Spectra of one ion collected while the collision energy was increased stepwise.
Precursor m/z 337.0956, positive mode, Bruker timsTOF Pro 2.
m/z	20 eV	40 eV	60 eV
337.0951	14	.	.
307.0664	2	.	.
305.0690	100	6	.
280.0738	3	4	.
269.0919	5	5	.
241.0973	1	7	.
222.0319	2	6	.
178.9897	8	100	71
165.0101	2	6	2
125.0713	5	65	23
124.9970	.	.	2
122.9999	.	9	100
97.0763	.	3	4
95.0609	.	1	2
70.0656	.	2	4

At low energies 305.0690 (C15H14ClN2O3+) dominates the spectrum; 122.9999 (C7H4Cl+) does so at high energies.
{"adduct": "[M+H]+", "formula": "C16H17ClN2O4", "smiles": "c1ccc2oc(C(=O)N3CCN(CCOC)C(=O)C3)c(Cl)c2c1"}
